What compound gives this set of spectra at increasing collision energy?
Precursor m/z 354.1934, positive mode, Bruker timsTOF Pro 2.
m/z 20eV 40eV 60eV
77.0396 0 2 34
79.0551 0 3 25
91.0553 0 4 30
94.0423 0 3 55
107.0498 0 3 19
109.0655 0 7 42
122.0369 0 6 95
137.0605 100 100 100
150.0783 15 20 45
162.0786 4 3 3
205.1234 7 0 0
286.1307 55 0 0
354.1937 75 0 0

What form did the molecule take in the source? [M+H]+. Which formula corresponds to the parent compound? C19H23N5O2. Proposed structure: COc1cccc(CNc2ncnc3c2cnn3C)c1OC1CCCC1.
